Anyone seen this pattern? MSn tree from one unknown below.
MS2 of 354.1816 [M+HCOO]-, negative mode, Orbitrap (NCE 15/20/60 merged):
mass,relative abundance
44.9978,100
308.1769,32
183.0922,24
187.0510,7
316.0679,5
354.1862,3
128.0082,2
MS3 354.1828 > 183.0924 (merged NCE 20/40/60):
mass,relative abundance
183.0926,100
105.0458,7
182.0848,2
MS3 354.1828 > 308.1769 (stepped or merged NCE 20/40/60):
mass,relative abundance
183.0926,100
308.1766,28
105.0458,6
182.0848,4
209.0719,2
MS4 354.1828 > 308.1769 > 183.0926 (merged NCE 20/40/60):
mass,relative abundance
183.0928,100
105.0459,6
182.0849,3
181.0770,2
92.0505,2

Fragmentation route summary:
C20H24N3O3- -(C8H13NO3)-> C12H11N2-
C20H24N3O3- -(CH2O2)-> C19H22N3O- -(C7H11NO)-> C12H11N2-
1. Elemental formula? C19H23N3O
2. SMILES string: O=C(Nc1ccc(Nc2ccccc2)cc1)NC1CCCCC1
